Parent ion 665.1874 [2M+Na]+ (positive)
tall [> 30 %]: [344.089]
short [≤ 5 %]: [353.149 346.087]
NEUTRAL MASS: 321.0993
FORMULA: C14H16ClN5O2
INSTRUMENT: Bruker timsTOF Pro 2
COLLISION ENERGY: 20/40/60 eV combined
CCS: 245.8
